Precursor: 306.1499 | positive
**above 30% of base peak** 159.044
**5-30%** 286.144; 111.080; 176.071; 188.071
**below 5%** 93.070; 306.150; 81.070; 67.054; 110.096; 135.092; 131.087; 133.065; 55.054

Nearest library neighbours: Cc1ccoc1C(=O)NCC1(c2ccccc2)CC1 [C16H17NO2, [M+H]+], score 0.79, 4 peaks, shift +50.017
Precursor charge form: [M+H]+
Best-fit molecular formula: C17H20FNO3
Which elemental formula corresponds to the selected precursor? C17H21FNO3+
Assign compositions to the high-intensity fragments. 286.144 C17H20NO3+, 188.071 C11H10NO2+, 176.071 C10H10NO2+, 159.044 C10H7O2+, 111.080 C7H11O+
In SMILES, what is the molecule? O=C(NCC1(CF)CCOCC1)c1cc2c(C)cccc2o1
Which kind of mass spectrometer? Orbitrap ID-X
CE: NCE 30
